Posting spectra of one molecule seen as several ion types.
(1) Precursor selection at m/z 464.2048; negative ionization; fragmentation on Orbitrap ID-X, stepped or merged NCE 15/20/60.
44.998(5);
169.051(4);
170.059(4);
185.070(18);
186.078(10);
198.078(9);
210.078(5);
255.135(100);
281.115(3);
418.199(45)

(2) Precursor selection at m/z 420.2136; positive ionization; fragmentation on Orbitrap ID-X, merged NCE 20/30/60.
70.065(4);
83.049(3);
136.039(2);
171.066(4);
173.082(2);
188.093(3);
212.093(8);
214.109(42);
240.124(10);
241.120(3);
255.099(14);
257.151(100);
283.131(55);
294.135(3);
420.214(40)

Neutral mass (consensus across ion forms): 419.2066 from 464.2048 as [M+HCOO]-, 419.2063 from 420.2136 as [M+H]+
Write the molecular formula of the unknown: C22H25N7O2
Can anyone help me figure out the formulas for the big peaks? from the [M+HCOO]- precursor, 418.199 C22H24N7O2-; 281.115 C14H13N6O-
Tentative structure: CCOc1ccccc1NC(=O)N1CCN(c2ccc(Nc3cccnc3)nn2)CC1
